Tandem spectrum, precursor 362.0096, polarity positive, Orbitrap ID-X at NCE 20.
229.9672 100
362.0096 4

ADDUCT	[M+H]+
FORMULA	C10H12BrN5O5
CLASS	Nucleosides, nucleotides, and analogues / Purine nucleosides
GROUPS	alcohol, imidazole, pyrimidine, aryl bromide
SMILES	Nc1nc(=O)c2nc(Br)n(C3OC(CO)C(O)C3O)c2[nH]1
NAME	8-Bromoguanosine
